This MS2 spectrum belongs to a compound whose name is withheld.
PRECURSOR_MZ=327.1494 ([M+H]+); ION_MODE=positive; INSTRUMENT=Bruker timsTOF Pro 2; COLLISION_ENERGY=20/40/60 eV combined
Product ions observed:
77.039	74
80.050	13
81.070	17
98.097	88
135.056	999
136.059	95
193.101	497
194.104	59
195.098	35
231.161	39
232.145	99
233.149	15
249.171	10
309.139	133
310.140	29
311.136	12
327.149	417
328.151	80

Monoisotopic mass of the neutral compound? 326.1413
Determine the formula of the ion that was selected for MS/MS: C14H23N4O3S+
What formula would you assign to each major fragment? 309.139 C14H21N4O2S+, 232.145 C13H18N3O+, 231.161 C13H19N4+, 193.101 C7H17N2O2S+, 135.056 C7H7N2O+, 98.097 C6H12N+, 77.039 C6H5+
Which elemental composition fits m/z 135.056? C7H7N2O+
Identify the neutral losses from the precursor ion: H2O (water) to 309.139
Neutral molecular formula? C14H22N4O3S
Rings/DBs: 6
Substructures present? amide; sulfonamide; piperidine; pyrazole
Can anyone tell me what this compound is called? N-[(1-{1H,4H,5H,6H-cyclopenta[c]pyrazole-3-carbonyl}piperidin-2-yl)methyl]methanesulfonamide
Proposed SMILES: CS(=O)(=O)NCC1CCCCN1C(=O)c1n[nH]c2c1CCC2
